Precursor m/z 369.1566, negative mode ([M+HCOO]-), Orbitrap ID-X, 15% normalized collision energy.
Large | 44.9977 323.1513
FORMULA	C18H20N4O2
PRECURSOR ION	C19H21N4O4-
GROUPS	amide; benzene ring
SMILES	Cc1ccc(-c2ccc(C(=O)NC3CCC(C(N)=O)C3)cc2)nn1
